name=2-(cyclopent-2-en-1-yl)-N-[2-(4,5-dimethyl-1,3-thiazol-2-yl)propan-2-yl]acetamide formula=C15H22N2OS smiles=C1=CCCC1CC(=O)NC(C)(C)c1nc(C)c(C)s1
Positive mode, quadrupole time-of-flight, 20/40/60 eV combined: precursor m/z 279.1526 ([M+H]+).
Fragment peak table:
m/z,intensidad %,asignación
87.0263,8,
114.0374,3,C5H8NS+
154.0691,100,C8H12NS+
156.0657,5,
279.1528,3,C15H23N2OS+
Collision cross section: 165.2
